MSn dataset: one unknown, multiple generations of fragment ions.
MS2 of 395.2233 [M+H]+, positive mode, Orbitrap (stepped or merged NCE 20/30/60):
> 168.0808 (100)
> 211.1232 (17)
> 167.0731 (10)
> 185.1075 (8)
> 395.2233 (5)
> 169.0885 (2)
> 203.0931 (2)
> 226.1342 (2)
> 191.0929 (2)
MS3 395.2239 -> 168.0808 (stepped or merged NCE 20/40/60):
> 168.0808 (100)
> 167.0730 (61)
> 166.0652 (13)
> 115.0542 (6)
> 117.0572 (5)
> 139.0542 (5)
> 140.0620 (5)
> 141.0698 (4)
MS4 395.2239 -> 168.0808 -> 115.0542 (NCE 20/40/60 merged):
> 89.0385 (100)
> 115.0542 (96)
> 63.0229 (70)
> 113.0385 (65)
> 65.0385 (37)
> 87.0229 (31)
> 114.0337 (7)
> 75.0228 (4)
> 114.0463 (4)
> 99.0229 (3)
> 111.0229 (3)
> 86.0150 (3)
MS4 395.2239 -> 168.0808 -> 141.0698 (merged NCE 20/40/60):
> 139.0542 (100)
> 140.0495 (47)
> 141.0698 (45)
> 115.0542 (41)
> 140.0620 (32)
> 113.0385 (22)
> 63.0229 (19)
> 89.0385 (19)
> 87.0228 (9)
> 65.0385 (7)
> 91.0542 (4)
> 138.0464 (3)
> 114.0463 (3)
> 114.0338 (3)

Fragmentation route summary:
C26H27N4+ -(C14H17N3)-> C12H10N+ -(C3H3N)-> C9H7+
C26H27N4+ -(C14H17N3)-> C12H10N+ -(CHN)-> C11H9+
State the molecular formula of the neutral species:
C26H26N4
Can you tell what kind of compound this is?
Organoheterocyclic compounds > Pyridines and derivatives > Phenylpyridines
Structure, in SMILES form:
c1ccc(-c2ccc(CNCCNCc3ccc(-c4ccccn4)cc3)cc2)nc1
